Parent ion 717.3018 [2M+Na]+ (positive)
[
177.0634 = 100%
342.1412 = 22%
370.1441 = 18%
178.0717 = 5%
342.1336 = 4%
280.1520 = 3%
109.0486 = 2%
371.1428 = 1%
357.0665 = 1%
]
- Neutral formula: C14H20F3N5O2
- Assign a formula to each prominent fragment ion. 178.0717 C7H8N5O+
- Proposed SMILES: c1(C(=O)N2CCCCCC2C(F)(F)F)cn(CC(=O)N(C)C)nn1
- Instrument: Bruker timsTOF Pro 2
- CE: 60 eV
- Collision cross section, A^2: 261.8
